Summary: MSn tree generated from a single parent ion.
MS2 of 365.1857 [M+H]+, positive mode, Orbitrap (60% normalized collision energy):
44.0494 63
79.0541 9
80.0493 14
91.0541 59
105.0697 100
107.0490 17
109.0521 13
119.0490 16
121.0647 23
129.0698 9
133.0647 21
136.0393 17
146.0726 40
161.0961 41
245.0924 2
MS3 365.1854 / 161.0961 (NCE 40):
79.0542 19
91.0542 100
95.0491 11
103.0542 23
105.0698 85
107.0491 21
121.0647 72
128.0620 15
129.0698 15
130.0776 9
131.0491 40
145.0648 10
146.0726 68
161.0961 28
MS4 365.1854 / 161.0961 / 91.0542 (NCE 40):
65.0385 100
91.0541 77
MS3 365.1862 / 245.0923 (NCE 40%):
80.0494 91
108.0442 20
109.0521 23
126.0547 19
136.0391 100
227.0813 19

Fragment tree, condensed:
C22H25N2O3+, minus C11H12N2O2 gives C11H13O+, minus C4H6O gives C7H7+
1. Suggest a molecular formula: C22H24N2O3
2. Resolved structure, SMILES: C1(CNC(=O)C2CN(C)C(=O)c3ccccc32)(c2ccccc2OC)CC1
